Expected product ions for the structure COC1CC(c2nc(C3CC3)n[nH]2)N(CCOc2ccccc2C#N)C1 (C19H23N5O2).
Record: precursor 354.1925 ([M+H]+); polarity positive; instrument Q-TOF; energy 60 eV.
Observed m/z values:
strong (>30%): 80.0500 94.0657 213.1028
medium (5-30%): 77.0392 78.0344 91.0546 92.0500 93.0579 96.0815 110.0714 119.0610 120.0455 146.0608
weak (<5%): 68.0499 82.0659 84.0447 118.0655 120.0554 133.0770 160.0878
CCS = 182.7
